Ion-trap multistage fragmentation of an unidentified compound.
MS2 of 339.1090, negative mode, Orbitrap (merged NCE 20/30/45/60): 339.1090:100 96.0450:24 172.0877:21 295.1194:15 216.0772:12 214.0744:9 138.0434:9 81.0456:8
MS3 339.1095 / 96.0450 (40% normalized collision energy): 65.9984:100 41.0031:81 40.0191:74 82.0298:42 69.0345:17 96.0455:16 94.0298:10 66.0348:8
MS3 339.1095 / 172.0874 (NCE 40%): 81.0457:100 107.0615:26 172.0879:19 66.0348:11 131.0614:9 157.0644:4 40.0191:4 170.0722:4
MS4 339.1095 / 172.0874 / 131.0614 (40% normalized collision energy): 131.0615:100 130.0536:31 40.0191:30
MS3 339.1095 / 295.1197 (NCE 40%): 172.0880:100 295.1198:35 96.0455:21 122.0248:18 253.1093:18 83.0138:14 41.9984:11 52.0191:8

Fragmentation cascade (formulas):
C17H15N4O4-, minus C12H9N3O3 gives C5H6NO-
C17H15N4O4-, minus C7H5NO4 gives C10H10N3-, minus C2H3N gives C8H7N2-
C17H15N4O4-, minus CO2 gives C16H15N4O2-
ADDUCT: [M-H]-
FORMULA: C17H16N4O4
SMILES: Cc1noc(C)c1C(=O)Nc1cccc(-n2ncc(C(=O)O)c2C)c1
